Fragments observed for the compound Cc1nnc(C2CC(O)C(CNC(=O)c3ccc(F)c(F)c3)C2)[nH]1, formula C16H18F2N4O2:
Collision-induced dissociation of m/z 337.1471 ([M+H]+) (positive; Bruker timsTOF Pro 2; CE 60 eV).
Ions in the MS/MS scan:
High (> 30 %) at m/z 113.021 [C6H3F2+], 141.015 [C7H3F2O+], 147.080.
Mid (5–30 %) at m/z 77.039 [C6H5+], 141.027, 79.055, 162.103 [C9H12N3+], 134.073, 160.088, 106.053 [C6H6N2+], 84.056 [C3H6N3+], 94.066 [C6H8N+], 105.046.
Low (≤ 5 %) at m/z 95.069, 121.064, 96.056 [C4H6N3+], 104.051, 79.043, 149.096, 121.076 [C7H9N2+].
